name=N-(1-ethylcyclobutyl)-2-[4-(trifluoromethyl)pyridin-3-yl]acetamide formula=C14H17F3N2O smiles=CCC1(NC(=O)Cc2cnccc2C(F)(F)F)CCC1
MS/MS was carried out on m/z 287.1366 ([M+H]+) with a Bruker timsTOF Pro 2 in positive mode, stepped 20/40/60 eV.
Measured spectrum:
[mass=140.031 i=4 / mass=160.037 i=4 / mass=161.046 i=25 / mass=162.053 i=24 / mass=188.033 i=25 / mass=205.059 i=14 / mass=259.106 i=3 / mass=287.138 i=100]
Collision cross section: 167.3
